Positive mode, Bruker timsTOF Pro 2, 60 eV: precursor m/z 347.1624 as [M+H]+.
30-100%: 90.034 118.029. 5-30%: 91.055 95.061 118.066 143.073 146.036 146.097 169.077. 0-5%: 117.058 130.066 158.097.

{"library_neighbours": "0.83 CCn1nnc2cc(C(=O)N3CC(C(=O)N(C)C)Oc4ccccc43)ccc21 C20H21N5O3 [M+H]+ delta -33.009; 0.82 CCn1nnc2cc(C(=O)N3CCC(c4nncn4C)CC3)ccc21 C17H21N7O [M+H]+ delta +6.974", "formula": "C19H18N6O", "fragments": "169.077 C11H9N2+, 146.036 C7H4N3O+, 95.061 C5H7N2+, 91.055 C7H7+", "smiles": "CCc1c(NC(=O)c2ccc3[nH]nnc3c2)cnn1-c1ccccc1C"}
